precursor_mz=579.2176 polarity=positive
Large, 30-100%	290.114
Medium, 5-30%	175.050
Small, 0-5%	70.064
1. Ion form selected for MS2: [2M+H]+
2. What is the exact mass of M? 289.1063
3. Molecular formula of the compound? C14H15N3O4
4. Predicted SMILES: c12ccc(C(=O)N3CCCC3C(=O)O)cc1n(C)c(=O)[nH]2
5. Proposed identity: (2S)-1-(3-methyl-2-oxo-2,3-dihydro-1H-1,3-benzodiazole-5-carbonyl)pyrrolidine-2-carboxylic acid
6. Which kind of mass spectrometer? Bruker timsTOF Pro 2
7. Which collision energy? 20 eV
8. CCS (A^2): 279.3
